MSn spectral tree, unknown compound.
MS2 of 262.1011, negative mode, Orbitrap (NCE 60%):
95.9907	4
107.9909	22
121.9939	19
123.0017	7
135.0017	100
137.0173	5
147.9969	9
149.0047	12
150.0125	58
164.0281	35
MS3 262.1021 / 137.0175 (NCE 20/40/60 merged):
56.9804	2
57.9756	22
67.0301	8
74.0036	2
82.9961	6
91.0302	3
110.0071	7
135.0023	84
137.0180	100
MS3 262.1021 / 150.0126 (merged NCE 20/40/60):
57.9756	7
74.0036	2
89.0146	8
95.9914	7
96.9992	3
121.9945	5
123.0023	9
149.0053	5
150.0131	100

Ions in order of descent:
C13H16N3OS-, minus C7H11NO gives C6H5N2S-
C13H16N3OS-, minus C7H12O gives C6H4N3S-
Question: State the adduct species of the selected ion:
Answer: [M-H]-
Question: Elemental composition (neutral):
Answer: C13H17N3OS
Question: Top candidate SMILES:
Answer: OC1(CNc2ncnc3sccc23)CCCCC1
